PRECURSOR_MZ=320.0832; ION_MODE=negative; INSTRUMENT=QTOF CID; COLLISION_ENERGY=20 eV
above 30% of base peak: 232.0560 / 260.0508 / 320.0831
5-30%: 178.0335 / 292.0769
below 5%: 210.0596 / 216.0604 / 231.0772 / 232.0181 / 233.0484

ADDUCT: [M-H]-
FORMULA: C13H15N5O3S
RDBE: 9
GROUPS: ester; amide; methoxy; thiophene
SMILES: C(=O)(Cn1cnnn1)Nc1sc2c(c1C(=O)OC)CCCC2
